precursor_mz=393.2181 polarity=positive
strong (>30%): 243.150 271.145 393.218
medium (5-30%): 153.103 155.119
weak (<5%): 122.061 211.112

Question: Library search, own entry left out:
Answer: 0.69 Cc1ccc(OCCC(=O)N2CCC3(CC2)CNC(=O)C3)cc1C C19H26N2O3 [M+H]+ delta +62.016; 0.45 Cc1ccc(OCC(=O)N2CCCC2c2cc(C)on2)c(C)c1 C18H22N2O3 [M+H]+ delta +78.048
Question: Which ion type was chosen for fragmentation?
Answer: [M+H]+
Question: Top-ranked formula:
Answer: C24H28N2O3
Question: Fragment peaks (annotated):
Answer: 271.145 C16H19N2O2+; 243.150 C15H19N2O+; 155.119 C8H15N2O+; 153.103 C8H13N2O+
Question: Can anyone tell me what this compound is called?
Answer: 7-[2-(2-ethylphenoxy)-2-phenylacetyl]-2,7-diazaspiro[4.5]decan-3-one
Question: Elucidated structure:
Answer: CCc1ccccc1OC(C(=O)N1CCCC2(CNC(=O)C2)C1)c1ccccc1
Question: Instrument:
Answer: Bruker timsTOF Pro 2
Question: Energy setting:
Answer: 20 eV
Question: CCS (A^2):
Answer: 196.5
